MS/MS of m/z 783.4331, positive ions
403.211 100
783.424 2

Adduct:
[2M+Na]+
Which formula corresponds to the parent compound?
C22H28N4O2
Peak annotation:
403.211 C22H28N4NaO2+
Instrument:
Bruker timsTOF Pro 2
Which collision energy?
20 eV
Collision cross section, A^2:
280.7
